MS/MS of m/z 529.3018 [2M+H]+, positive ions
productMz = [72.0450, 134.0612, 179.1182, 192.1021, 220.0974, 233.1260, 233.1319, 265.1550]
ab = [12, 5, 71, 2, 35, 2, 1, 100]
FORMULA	C14H20N2O3
FRAGMENTS	265.1550 C14H21N2O3+; 220.0974 C12H14NO3+; 179.1182 C10H15N2O+; 134.0612 C8H8NO+; 72.0450 C3H6NO+
SMILES	C(=O)(CCOC)Nc1ccc(C)c(C(=O)N(C)C)c1
INSTRUMENT	Bruker timsTOF Pro 2
COLLISION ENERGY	stepped 20/40/60 eV
CCS	220.5
